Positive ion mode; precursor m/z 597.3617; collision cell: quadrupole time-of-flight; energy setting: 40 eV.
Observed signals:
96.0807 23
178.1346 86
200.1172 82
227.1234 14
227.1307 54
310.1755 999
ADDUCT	[2M+Na]+
FORMULA	C14H21N7
SMILES	Cc1cnn(CC2CCCN2Cc2nnnn2C2CC2)c1
